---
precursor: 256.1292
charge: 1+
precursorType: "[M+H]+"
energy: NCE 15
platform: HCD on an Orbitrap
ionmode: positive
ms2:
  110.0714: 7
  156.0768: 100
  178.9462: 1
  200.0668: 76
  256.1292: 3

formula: C11H17N3O4
fragments: 200.0668 C7H10N3O4+; 156.0768 C6H10N3O2+; 110.0714 C5H8N3+
diagnostic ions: 110.0714 = histidine immonium
rdbe: 5
class: Organic acids and derivatives > Carboxylic acids and derivatives > Amino acids, peptides, and analogues
smiles: CC(C)(C)OC(=O)NC(Cc1cnc[nH]1)C(=O)O
name: Boc-His-OH
